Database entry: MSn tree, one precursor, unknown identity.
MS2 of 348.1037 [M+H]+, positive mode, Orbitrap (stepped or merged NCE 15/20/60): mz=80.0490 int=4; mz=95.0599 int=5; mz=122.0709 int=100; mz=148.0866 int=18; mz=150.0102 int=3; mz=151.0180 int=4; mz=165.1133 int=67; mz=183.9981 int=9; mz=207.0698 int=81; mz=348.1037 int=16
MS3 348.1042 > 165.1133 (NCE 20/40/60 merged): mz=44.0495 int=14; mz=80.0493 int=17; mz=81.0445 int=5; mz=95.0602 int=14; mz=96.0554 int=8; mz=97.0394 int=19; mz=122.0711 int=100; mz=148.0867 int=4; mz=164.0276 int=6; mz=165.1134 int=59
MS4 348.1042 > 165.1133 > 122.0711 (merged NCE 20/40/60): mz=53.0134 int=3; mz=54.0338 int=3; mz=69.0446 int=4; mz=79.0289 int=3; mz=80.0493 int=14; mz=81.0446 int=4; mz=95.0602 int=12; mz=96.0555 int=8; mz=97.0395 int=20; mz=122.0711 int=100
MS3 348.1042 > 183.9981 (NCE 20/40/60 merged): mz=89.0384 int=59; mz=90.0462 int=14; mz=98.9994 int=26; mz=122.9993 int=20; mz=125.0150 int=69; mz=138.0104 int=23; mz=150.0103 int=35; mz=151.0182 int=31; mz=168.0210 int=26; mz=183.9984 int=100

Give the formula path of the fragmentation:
C16H19ClN5S+ -(C8H6ClNS)-> C8H13N4+ -(C2H5N)-> C6H8N3+
C16H19ClN5S+ -(C8H12N4)-> C8H7ClNS+
Q: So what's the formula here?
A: C16H18ClN5S
Q: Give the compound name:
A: N-(4-chloro-2-methylphenyl)-4-(2-pyrimidinyl)-1-piperazinecarbothioamide
Q: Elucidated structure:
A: Cc1cc(Cl)ccc1NC(=S)N1CCN(c2ncccn2)CC1
